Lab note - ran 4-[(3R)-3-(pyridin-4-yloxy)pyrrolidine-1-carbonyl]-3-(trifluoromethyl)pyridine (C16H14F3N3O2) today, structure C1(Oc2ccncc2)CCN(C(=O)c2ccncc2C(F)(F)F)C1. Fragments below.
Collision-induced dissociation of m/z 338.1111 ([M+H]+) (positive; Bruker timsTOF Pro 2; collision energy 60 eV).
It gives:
m/z (Th)	Rel. Int.
146.0215	100
96.0449	90
119.0108	22
126.0154	17
174.0165	12
99.0045	3
78.0347	3
75.0048	3
68.9954	3
CCS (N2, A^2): 175.1
